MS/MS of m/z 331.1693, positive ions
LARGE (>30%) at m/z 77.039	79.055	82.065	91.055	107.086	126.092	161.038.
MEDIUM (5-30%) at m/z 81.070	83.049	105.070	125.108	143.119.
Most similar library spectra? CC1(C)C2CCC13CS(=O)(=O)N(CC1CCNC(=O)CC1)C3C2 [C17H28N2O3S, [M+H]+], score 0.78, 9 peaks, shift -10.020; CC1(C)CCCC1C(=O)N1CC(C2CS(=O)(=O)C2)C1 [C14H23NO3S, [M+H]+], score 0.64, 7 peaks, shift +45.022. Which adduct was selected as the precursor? [M+H]+. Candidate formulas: C15H26N2O4S (+2.1 ppm), C18H23ClN4 (+2.7 ppm), C13H23FN6OS (-5.4 ppm); 46 CHNOPSFCl formulas within 10 ppm. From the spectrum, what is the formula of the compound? C15H26N2O4S. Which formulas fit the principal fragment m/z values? 126.092 C7H12NO+; 125.108 C7H13N2+; 107.086 C8H11+; 105.070 C8H9+; 91.055 C7H7+; 82.065 C5H8N+; 79.055 C6H7+; 77.039 C6H5+. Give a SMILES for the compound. NC(=O)CC1CCN(S(=O)(=O)CC2CCC(C3CC3)O2)CC1. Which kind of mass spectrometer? Bruker timsTOF Pro 2. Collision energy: 40 eV. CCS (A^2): 171.1.
